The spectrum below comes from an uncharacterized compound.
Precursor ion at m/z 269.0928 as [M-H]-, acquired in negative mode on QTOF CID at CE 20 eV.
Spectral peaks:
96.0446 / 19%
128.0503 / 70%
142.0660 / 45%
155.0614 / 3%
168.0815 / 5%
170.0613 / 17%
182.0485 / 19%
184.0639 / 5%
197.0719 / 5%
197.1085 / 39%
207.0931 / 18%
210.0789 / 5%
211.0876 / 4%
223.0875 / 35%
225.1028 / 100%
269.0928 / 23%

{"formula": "C15H14N2O3", "smiles": "C=CCN(CC(=O)O)C(=O)c1ccc2ncccc2c1"}
